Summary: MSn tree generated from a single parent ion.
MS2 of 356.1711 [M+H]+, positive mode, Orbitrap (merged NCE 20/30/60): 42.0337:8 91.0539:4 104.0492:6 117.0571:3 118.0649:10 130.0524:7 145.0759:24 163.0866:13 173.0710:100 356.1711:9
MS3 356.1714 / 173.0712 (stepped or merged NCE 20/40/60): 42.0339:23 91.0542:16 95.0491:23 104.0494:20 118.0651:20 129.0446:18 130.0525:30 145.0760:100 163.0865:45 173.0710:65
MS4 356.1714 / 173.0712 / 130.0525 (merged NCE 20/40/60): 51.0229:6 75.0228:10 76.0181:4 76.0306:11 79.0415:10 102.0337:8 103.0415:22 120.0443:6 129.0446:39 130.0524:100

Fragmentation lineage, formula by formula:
C18H22N5O3+, minus C8H13N3O2 gives C10H9N2O+, minus C2H3O gives C8H6N2+
Formula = C18H21N5O3
Smiles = CN1C(=O)NC2(CCN(C(=O)c3cc(C#N)cc(N(C)C)c3)CC2)C1=O
